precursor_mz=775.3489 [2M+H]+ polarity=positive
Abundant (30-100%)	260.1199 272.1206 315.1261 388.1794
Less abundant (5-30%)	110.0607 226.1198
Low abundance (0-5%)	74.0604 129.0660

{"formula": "C19H22FN5O3", "fragments": "260.1199 C14H15FN3O+; 129.0660 C5H9N2O2+", "groups": "lactam, urea, benzene ring, pyrazole, aryl fluoride", "smiles": "CN1C(=O)CC(CNC(=O)N2CCCO2)C1c1cnn(-c2ccc(F)cc2)c1", "instrument": "Bruker timsTOF Pro 2", "collision_energy": "40 eV", "ccs": "289.5"}
